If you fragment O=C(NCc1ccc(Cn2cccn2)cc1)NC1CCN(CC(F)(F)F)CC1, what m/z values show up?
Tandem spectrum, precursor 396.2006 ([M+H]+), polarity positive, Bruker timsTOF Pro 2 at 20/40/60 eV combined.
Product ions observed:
+++ [> 30 %]: 166.085 [C7H11F3N+], 328.164 [C16H21F3N3O+], 396.201 [C19H25F3N5O+]. ++ [5–30 %]: 93.070 [C7H9+], 120.081 [C8H10N+], 138.053 [C5H7F3N+], 164.069 [C7H9F3N+], 171.093 [C8H12FN2O+], 183.111 [C7H14F3N2+], 188.119 [C8H15FN3O+], 209.091 [C8H12F3N2O+]. + [≤ 5 %]: 91.055 [C7H7+], 110.022 [C3H3F3N+], 112.037 [C3H5F3N+], 146.061 [C9H8NO+].
Ion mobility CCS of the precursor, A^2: 180.4
